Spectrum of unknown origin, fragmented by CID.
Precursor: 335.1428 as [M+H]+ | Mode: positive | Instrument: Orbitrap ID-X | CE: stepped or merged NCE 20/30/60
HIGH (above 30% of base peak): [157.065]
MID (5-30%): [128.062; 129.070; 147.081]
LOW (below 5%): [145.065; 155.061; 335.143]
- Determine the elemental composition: C17H22N2O3S
- Identify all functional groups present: amide, sulfonamide, benzene ring, piperidine
- Assigned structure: CNS(=O)(=O)C1CCN(C(=O)c2ccc3c(c2)CCC=C3)CC1
